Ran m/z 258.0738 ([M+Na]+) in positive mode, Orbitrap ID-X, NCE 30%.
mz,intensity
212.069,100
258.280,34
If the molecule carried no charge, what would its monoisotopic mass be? 235.0845. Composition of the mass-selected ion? C12H13NNaO4+. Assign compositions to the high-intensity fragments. 212.069 C11H11NNaO2+. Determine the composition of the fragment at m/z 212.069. C11H11NNaO2+. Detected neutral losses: CH2O2 (formic acid (or H2O + CO)) to 212.069. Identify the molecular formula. C12H13NO4. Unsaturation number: 7. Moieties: carboxylic acid, lactam, alcohol, benzene ring. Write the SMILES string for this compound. C(=O)(O)C(C)(O)CN1Cc2ccccc2C1=O.
